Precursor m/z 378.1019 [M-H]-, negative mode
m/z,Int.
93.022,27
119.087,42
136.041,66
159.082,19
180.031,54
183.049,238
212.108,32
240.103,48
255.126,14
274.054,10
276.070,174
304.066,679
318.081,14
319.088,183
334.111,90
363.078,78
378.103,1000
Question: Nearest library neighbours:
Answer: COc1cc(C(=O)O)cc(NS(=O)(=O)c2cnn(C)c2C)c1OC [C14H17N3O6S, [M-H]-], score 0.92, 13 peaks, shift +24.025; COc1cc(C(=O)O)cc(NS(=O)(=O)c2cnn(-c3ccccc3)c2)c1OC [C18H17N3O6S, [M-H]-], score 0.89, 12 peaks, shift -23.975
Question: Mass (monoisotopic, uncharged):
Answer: 379.1090
Question: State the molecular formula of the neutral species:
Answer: C18H21NO6S
Question: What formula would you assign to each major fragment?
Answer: 363.078 C17H17NO6S-, 334.111 C17H20NO4S-, 319.088 C16H17NO4S-, 304.066 C15H14NO4S-, 276.070 C14H14NO3S-, 183.049 C9H11O2S-, 180.031 C8H6NO4-, 136.041 C7H6NO2-
Question: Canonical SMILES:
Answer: c1cc(S(=O)(=O)Nc2cc(C(=O)O)cc(OC)c2OC)ccc1C(C)C
Question: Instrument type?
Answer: Bruker timsTOF Pro 2
Question: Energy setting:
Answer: stepped 20/40/60 eV
Question: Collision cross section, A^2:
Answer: 190.1
